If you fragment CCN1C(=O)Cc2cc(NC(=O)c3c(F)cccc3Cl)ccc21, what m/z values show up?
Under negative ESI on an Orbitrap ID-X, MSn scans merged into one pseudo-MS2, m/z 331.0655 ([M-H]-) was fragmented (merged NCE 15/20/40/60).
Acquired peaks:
strong (>30%): 173.0355 [C9H5N2O2-] 201.0666 [C11H9N2O2-]
medium (5-30%): 41.9984 [CNO-] 128.9906 [C6H3ClF-] 172.0278 [C9H4N2O2-]
weak (<5%): 130.0299 [C8H4NO-] 144.0330 [C8H4N2O-] 185.0357 [C10H5N2O2-] 331.0646 [C17H13ClFN2O2-]
